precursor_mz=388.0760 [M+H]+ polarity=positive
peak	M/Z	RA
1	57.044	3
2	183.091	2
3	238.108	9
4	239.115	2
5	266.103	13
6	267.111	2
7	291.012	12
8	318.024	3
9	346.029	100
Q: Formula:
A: C17H18BrN5O
Q: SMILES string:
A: Cc1nc(-c2cn3c(n2)-c2ccc(Br)cc2OCC3)n(C(C)C)n1
Q: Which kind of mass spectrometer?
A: Orbitrap ID-X
Q: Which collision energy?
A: NCE 45
